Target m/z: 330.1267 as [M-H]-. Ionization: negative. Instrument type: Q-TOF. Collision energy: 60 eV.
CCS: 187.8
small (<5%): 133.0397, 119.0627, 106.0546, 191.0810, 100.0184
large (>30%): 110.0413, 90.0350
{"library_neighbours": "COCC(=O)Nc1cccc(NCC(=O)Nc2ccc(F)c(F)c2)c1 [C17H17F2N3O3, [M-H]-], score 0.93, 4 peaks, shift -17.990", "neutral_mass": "331.1332", "formula": "C17H18FN3O3", "groups": "amide; methoxy; aniline nitrogen; benzene ring; aryl fluoride", "smiles": "COCC(=O)Nc1cccc(NCC(=O)Nc2cccc(F)c2)c1"}
